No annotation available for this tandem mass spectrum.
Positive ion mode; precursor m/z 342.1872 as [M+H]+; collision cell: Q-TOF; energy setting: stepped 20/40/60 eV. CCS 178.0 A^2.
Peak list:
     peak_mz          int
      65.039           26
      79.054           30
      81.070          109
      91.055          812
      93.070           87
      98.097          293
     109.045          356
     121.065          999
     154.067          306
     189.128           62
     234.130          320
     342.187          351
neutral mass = 341.1791
fragments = 234.130 C14H17FNO+; 154.067 C8H9FNO+; 121.065 C8H9O+; 109.045 C7H6F+; 98.097 C6H12N+; 93.070 C7H9+; 91.055 C7H7+; 81.070 C6H9+
formula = C21H24FNO2
smiles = COc1ccccc1C1(CNC(=O)Cc2ccc(F)cc2)CCCC1
name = 2-(4-fluorophenyl)-N-{[1-(2-methoxyphenyl)cyclopentyl]methyl}acetamide
